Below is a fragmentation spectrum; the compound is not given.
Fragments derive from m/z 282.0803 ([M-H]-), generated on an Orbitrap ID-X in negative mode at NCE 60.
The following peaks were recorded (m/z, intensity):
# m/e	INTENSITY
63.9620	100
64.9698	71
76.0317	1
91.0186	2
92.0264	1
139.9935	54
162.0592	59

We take [M-H]-, so the intact neutral weighs 282.0803 + 1.0073 = 283.0876 Da.
Formula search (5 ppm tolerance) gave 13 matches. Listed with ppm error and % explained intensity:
C13H17NO4S -0.9 ppm, 100%
C8H18ClN5O2S +2.1 ppm, 99%
C7H18N5O3PS +2.8 ppm, 100%
C10H18FNO5S -4.9 ppm, 99%
Fragment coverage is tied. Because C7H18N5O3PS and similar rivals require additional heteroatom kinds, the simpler C13H17NO4S is chosen (-0.9 ppm; RDBE 6).
Here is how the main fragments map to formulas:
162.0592 C6H12NO2S-, loss of C7H4O2
139.9935 C6H4O2S-, loss of C7H12NO2
64.9698 HO2S-, loss of C13H15NO2
63.9620 O2S-, loss of C13H16NO2
Which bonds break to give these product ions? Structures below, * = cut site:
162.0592 *S(=O)(=O)N1CCC(C)CC1
139.9935 *c1ccc(S(*)(=O)=O)cc1
Output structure CC1CCN(S(=O)(=O)c2ccc(C(=O)O)cc2)CC1, formula C13H17NO4S.
